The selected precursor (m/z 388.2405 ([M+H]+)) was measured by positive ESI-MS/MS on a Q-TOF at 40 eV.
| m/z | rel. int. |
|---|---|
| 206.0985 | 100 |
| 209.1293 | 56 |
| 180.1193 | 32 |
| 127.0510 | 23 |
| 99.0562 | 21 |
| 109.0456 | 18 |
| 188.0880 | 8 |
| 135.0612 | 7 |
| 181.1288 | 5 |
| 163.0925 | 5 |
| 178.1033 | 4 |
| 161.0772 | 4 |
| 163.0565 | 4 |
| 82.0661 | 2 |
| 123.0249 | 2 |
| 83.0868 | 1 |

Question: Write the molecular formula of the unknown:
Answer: C22H30FN3O2
Question: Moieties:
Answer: lactam, urea, benzene ring, pyrrolidine, aryl fluoride
Question: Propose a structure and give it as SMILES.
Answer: O=C(NC1CCN(C2CCCCC2)C1=O)N1CCCC1Cc1ccc(F)cc1
